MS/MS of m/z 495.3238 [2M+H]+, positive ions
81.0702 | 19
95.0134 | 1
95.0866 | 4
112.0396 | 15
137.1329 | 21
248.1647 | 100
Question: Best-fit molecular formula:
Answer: C15H21NO2
Question: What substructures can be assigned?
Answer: amide; furan
Question: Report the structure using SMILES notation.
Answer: CC1(C)C2CCC1(C)C(NC(=O)c1ccoc1)C2
Question: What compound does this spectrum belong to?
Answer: N-{1,7,7-trimethylbicyclo[2.2.1]heptan-2-yl}furan-3-carboxamide
Question: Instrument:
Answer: Bruker timsTOF Pro 2
Question: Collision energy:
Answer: stepped 20/40/60 eV
Question: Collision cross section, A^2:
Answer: 230.8
